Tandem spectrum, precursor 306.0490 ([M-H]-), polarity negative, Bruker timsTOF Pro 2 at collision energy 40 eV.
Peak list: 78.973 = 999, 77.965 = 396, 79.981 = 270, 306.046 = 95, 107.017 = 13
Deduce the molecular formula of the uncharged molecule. C11H15ClFN3O2S
Functional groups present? tertiary amine; sulfonamide; benzene ring; piperazine; aryl fluoride; aryl chloride
Connectivity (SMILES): NS(=O)(=O)N1CCN(Cc2ccc(F)cc2Cl)CC1
